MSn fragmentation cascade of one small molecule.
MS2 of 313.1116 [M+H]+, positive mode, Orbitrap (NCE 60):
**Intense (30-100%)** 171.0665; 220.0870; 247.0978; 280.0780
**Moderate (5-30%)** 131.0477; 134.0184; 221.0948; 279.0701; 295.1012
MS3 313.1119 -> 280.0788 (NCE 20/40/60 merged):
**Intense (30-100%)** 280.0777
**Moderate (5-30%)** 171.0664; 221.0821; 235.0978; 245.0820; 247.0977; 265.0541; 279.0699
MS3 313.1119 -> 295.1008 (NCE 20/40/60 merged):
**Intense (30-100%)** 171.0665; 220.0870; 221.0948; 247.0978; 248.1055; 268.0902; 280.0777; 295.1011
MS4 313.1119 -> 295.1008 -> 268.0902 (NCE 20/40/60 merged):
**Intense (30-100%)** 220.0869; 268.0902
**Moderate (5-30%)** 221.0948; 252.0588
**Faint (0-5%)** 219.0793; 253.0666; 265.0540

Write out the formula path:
C16H17N4OS+ -(CH5O)-> C15H12N4S+
C16H17N4OS+ -(H2O)-> C16H15N4S+ -(CHN)-> C15H14N3S+
1. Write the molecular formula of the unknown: C16H16N4OS
2. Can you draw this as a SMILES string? CSc1ccc(C(O)CNc2ncnc3ncccc23)cc1
